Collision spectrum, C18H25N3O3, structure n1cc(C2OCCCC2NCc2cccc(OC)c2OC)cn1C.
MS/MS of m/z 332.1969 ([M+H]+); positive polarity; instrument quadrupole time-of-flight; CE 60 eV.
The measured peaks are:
65.039 50
77.039 78
78.046 50
79.054 30
91.055 599
95.061 39
105.034 30
106.041 29
110.061 55
135.045 999
136.052 988
CCS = 177.3
